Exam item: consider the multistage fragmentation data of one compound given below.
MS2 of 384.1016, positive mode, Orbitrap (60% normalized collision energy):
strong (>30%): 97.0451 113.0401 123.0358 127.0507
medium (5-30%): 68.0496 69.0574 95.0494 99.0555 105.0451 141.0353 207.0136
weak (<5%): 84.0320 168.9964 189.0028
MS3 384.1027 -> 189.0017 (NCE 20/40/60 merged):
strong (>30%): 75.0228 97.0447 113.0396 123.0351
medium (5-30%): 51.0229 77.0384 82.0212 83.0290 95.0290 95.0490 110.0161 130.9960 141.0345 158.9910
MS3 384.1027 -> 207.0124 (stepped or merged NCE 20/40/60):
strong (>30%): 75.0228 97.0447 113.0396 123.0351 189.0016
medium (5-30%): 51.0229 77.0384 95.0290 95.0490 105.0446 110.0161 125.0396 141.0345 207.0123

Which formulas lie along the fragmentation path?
C16H19FN3O5S+ -(C9H13N3O2)-> C7H6FO3S+
Which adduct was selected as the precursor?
[M+H]+
Molecular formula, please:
C16H18FN3O5S
Canonical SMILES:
COc1cncc(OC2CCN(S(=O)(=O)c3cc(F)ccc3OC)C2)n1
